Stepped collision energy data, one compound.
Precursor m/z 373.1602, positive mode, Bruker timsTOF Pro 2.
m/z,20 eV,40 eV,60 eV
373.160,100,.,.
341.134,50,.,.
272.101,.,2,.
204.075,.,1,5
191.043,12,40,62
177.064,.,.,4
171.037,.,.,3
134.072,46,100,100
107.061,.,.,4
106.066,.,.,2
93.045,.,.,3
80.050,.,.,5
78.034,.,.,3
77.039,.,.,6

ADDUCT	[M+H]+
FRAGMENTS	341.134 C14H16F3N6O+, 191.043 C7H6F3N2O+
FORMULA	C15H19F3N6O2
SMILES	COCc1nc2n(n1)CC(NC(=O)c1cn(CC(F)(F)F)nc1C)CC2
